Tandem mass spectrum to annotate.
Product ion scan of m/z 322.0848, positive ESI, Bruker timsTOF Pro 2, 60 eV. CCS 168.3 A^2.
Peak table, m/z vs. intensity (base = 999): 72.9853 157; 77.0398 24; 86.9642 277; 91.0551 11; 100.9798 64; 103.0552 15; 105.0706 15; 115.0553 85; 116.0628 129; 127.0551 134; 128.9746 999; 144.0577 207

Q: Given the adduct [M+H]+, what is the neutral mass? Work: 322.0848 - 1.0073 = 321.0775 Da.
Taking C16H16ClNO4 from the 71 candidates at 10 ppm (+2.3 ppm error, RDBE 9).
Interpreting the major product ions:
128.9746 C5H2ClO2+, loss of C11H15NO2
127.0551 C10H7+, loss of C6H10ClNO4
116.0628 C9H8+, loss of C7H9ClNO4
115.0553 C9H7+, loss of C7H10ClNO4
100.9798 C4H2ClO+, loss of C12H15NO3
72.9853 C3H2Cl+, loss of C13H15NO4
It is 1-(2-chlorofuran-3-carbonyl)-5-(3-methoxyphenyl)pyrrolidin-3-ol, C16H16ClNO4; SMILES string COc1cccc(C2CC(O)CN2C(=O)c2ccoc2Cl)c1.
